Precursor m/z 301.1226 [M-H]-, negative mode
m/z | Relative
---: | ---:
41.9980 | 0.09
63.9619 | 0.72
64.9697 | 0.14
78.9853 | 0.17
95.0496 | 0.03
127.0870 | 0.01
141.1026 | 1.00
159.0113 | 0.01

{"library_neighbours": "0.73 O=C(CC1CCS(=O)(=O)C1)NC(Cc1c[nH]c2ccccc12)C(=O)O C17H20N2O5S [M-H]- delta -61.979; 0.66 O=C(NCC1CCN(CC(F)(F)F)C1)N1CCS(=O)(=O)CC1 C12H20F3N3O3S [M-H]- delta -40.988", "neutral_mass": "302.1300", "formula": "C13H22N2O4S", "precursor_ion": "C13H21N2O4S-", "fragments": "78.9853 CH3O2S-, 64.9697 HO2S-, 63.9619 O2S-, 41.9980 CNO-", "smiles": "O=C(CC1CCS(=O)(=O)C1)NNC(=O)C1CCCCC1", "instrument": "Orbitrap ID-X", "collision_energy": "NCE 60%"}
